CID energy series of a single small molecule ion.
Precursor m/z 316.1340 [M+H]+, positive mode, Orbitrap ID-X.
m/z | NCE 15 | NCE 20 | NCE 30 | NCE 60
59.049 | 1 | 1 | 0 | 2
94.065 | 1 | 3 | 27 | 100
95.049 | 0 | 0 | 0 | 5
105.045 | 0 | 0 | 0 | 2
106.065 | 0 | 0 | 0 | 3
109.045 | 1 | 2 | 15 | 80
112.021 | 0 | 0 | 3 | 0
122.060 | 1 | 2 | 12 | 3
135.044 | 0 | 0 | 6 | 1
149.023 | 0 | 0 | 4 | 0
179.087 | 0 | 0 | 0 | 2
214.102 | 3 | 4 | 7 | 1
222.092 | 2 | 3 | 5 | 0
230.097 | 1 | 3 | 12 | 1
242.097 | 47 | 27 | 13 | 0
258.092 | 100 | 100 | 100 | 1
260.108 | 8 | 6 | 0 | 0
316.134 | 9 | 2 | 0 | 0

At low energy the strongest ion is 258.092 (C15H13FNO2+), but at high energy 94.065 (C6H8N+) outgrows it.
1. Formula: C18H18FNO3
2. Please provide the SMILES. O=C(Cc1ccc(F)cc1)Nc1cccc(C2OCCCO2)c1
